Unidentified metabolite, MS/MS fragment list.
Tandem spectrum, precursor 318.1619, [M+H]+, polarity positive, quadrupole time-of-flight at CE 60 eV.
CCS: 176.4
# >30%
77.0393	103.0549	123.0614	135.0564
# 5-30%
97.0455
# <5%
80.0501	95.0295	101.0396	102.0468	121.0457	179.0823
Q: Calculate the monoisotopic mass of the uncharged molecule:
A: 317.1540
Q: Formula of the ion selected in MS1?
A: C17H21FN3O2+
Q: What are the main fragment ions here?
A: 123.0614 C8H8F+, 121.0457 C8H6F+, 97.0455 C6H6F+
Q: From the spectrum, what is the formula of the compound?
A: C17H20FN3O2
Q: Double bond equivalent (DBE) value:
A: 9
Q: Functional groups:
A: amide; benzene ring; pyrazole; aryl fluoride
Q: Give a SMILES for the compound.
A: Cc1ccc(F)c(CNC(=O)c2n[nH]c3c2CC(C)OC3C)c1
Q: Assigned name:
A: rac-(5R,7S)-N-[(2-fluoro-5-methylphenyl)methyl]-5,7-dimethyl-1H,4H,5H,7H-pyrano[3,4-c]pyrazole-3-carboxamide
